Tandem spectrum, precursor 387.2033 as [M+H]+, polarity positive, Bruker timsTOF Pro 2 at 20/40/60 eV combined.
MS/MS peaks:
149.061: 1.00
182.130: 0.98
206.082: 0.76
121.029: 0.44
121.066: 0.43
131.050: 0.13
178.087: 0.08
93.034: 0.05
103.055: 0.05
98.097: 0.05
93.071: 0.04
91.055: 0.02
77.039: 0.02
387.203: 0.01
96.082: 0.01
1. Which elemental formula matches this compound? C20H26N4O4
2. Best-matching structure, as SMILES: CCOc1ccccc1C(=O)NCC(=O)N1CCC(C)(c2nc(C)no2)CC1
